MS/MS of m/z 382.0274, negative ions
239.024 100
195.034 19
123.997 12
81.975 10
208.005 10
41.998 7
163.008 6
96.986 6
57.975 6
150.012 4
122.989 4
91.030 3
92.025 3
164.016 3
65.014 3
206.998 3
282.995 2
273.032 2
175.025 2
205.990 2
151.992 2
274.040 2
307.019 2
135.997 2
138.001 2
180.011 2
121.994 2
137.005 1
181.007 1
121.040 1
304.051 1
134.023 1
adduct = [M-H]-
candidate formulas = C11H15FN3O7PS (-1.5 ppm), C13H13N5O5S2 (-3.0 ppm), C10H15Cl2F4N5S (-3.8 ppm), C8H17Cl2FN5O5P (+4.8 ppm); 92 CHNOPSFCl formulas within 5 ppm
formula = C13H13N5O5S2
fragments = 239.024 C8H7N4O3S-, 123.997 C4H2N3S-, 96.986 C3HN2S-, 81.975 C3NS-, 41.998 CNO-
diagnostic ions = 41.998 = cyanate
class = Lactams / Beta lactams
groups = carboxylic acid, amide, lactam, thioether, thiazole
smiles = CON=C(C(=O)NC1C(=O)N2C(C(=O)O)=CCSC12)c1csc(N)n1
name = ceftizoxime
instrument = Orbitrap ID-X
collision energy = stepped or merged NCE 15/20/60
